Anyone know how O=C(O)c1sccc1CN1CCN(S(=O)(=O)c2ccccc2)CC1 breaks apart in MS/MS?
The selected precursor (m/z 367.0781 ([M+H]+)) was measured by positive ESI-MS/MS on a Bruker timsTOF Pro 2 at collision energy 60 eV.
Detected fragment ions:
85.012	67	C4H5S+
86.083	2	C4H10N2+
97.011	14	C5H5S+
109.009	2	C6H5S+
113.005	7	C5H5OS+
125.007	5	C6H5OS+
138.002	2	C6H4NOS+
138.986	14	C6H3O2S+
140.053	3	C7H10NS+
141.001	100	C6H5O2S+
152.052	4	C8H10NS+
153.047	2	C7H9N2S+
157.017	2
166.033	6	C8H8NOS+
184.042	4	C8H10NO2S+
